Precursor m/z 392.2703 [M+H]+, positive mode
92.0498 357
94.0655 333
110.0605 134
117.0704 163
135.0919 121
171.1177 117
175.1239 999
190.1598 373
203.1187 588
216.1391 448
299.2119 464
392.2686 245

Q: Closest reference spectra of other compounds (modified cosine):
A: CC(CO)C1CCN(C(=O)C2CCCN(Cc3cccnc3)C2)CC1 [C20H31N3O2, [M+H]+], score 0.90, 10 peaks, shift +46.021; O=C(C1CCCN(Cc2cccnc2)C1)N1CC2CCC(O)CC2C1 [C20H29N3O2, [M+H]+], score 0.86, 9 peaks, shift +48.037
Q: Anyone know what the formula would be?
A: C25H33N3O
Q: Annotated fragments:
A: 299.2119 C19H27N2O+, 216.1391 C14H18NO+, 203.1187 C12H15N2O+, 190.1598 C13H20N+, 175.1239 C11H15N2+
Q: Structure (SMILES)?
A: O=C(C1CCCN(Cc2cccnc2)C1)N1CCC(CCc2ccccc2)CC1
Q: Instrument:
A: Bruker timsTOF Pro 2
Q: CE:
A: 40 eV
Q: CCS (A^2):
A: 208.2
